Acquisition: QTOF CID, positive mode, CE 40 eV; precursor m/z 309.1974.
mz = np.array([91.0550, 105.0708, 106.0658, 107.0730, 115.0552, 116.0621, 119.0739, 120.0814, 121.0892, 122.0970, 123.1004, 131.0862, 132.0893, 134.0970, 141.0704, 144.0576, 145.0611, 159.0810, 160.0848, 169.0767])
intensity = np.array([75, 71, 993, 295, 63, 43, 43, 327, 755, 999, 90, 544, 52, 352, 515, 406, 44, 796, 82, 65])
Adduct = [M+H]+
Formula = C20H24N2O
Smiles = Cc1ccccc1C1CC1C(=O)NCC(C)(C)c1ccncc1
